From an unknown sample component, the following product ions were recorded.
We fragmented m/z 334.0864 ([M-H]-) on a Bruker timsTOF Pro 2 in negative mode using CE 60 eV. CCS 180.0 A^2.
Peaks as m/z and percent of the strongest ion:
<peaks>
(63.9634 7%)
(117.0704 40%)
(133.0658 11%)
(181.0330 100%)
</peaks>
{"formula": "C15H17N3O4S", "groups": "ester, methoxy, aniline nitrogen, sulfonamide, benzene ring, pyrazole", "smiles": "C1CCc2ccc(S(=O)(=O)Nc3cnn(CC(=O)OC)c3)cc21"}
